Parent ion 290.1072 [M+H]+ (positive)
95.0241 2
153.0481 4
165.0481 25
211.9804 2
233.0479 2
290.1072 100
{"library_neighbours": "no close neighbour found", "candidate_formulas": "C13H21ClNO2P (+0.3 ppm), C13H15N5OS (+0.7 ppm), C9H18ClF2N3O3 (-1.9 ppm), C12H17ClFN3O2 (+2.0 ppm), C10H22ClFNO3P (-3.7 ppm); 16 CHNOPSFCl formulas within 5 ppm", "formula": "C13H15N5OS", "precursor_ion": "C13H16N5OS+", "fragments": "165.0481 C8H9N2S+, 153.0481 C7H9N2S+", "smiles": "Cc1cn2c(CN(C)C(=O)c3cn[nH]c3)c(C)nc2s1", "instrument": "Orbitrap ID-X", "collision_energy": "NCE 20%"}
